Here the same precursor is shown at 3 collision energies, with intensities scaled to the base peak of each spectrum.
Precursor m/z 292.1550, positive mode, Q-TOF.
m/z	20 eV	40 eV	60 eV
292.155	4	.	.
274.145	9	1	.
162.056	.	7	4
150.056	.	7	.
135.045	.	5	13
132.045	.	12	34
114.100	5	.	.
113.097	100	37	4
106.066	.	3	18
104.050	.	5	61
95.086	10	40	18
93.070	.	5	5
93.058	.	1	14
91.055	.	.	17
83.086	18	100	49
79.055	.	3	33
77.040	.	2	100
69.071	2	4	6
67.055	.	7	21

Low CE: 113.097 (C7H13O+) most intense. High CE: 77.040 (C6H5+) most intense.
{"adduct": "[M+H]+", "fragments": "135.045 C8H7O2+, 132.045 C8H6NO+, 113.097 C7H13O+, 106.066 C7H8N+, 104.050 C7H6N+, 95.086 C7H11+, 93.058 C6H7N+, 91.055 C7H7+", "formula": "C16H21NO4", "smiles": "Cc1ccc(NC(=O)C2OCCC2C(C)C)cc1C(=O)O"}
